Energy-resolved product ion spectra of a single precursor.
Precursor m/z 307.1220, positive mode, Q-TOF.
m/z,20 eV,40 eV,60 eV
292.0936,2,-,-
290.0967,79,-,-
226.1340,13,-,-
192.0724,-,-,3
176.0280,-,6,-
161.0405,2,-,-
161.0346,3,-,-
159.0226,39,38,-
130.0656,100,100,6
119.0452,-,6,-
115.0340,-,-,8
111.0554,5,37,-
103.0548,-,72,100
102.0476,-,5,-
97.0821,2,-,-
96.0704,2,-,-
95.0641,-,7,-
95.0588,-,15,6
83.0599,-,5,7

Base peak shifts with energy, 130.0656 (C9H8N+) first, then 103.0548 (C8H7+) at the top of the ramp.
{"adduct": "[M+H]+", "fragments": "290.0967 C14H16N3O2S+, 159.0226 C5H7N2O2S+, 130.0656 C9H8N+, 103.0548 C8H7+, 95.0588 C5H7N2+", "formula": "C14H18N4O2S", "smiles": "Cc1cnn(C)c1S(=O)(=O)NC1Cc2ccccc2C1N", "name": "N-[(1R,2R)-1-amino-2,3-dihydro-1H-inden-2-yl]-1,4-dimethyl-1H-pyrazole-5-sulfonamide"}
